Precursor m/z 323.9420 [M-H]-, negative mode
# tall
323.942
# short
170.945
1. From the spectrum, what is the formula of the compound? C13H9BrClNO2
2. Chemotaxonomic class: Anilides
3. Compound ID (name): 5-Bromo-4'-chlorosalicylanilide
4. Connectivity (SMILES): c1c(Br)ccc(O)c1C(=O)Nc1ccc(Cl)cc1
5. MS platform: Orbitrap ID-X
6. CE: NCE 20%
